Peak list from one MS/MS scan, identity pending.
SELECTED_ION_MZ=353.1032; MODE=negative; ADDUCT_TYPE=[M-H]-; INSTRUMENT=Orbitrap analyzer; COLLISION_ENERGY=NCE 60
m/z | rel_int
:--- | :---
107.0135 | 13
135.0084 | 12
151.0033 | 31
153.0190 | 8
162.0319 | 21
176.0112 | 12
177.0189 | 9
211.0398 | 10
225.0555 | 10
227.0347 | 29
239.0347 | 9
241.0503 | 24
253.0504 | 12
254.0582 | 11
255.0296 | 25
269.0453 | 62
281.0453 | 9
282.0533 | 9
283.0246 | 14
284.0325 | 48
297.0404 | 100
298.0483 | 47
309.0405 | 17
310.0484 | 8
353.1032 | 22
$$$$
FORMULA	C20H18O6
SMILES	CC(C)=CCc1cc(-c2coc3cc(O)cc(O)c3c2=O)cc(O)c1O
NAME	Glycyrrhisoflavone
